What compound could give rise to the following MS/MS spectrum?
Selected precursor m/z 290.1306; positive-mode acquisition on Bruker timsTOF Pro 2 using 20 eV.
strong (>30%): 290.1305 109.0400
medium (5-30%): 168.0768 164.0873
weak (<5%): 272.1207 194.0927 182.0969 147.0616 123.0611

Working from [M+H]+: M = 290.1306 - 1.0073 = 289.1233 Da.
Accurate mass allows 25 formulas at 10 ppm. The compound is C15H16FN3O2 (+2.3 ppm, 9 rings plus double bonds).
With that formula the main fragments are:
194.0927 C9H12N3O2+, loss of C6H5F
168.0768 C7H10N3O2+, loss of C8H7F
164.0873 C10H11FN+, loss of C5H6N2O2
147.0616 C10H8F+, loss of C5H9N3O2
109.0400 C5H5N2O+, loss of C10H12FNO
Fragments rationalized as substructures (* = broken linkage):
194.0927 *C1CC(O)CN1C(=O)c1cn[nH]c1C
168.0768 *C(O)CN(*)C(=O)c1cn[nH]c1C
164.0873 *C1CC(c2ccc(F)cc2)N(*)C1
109.0400 *C(=O)c1cn[nH]c1C
The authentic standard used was 5-(4-fluorophenyl)-1-(5-methyl-1H-pyrazole-4-carbonyl)pyrrolidin-3-ol, C15H16FN3O2, SMILES Cc1[nH]ncc1C(=O)N1CC(O)CC1c1ccc(F)cc1.
